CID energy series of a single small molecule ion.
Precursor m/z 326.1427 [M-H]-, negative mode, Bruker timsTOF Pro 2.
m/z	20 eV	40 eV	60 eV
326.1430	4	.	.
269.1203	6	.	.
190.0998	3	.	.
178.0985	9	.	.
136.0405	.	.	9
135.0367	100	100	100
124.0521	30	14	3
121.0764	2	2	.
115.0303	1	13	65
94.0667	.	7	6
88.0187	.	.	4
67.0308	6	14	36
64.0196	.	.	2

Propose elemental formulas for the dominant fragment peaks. 135.0367 C7H4FN2-, 124.0521 C5H6N3O-, 115.0303 C7H3N2-. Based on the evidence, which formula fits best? C17H18FN5O. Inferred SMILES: c1(C(=O)NC)ccn(C2CCCN(c3cccc(F)c3C#N)C2)n1. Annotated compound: 1-[1-(2-cyano-3-fluorophenyl)piperidin-3-yl]-N-methyl-1H-pyrazole-3-carboxamide.
